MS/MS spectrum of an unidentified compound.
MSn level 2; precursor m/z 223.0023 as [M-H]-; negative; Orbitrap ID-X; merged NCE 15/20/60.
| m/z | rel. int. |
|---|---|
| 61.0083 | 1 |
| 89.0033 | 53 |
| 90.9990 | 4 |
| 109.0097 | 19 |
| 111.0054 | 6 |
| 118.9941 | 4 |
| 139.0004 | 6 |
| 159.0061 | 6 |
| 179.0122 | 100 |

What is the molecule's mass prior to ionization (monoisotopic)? 224.0097
Precursor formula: C8H3F4O3-
Determine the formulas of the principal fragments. 179.0122 C7H3F4O-, 159.0061 C7H2F3O-, 139.0004 C7HF2O-, 111.0054 C6HF2-, 109.0097 C6H2FO-, 90.9990 C6F-
m/z 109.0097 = C6H2FO-
Which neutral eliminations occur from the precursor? CO2 (carbon dioxide) to 179.0122
Suggest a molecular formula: C8H4F4O3
How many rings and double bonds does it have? 5
Functional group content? carboxylic acid, benzene ring, aryl fluoride
Name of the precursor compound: 4-(difluoromethoxy)-2,6-difluorobenzoic acid
Canonical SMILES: O=C(O)c1c(F)cc(OC(F)F)cc1F
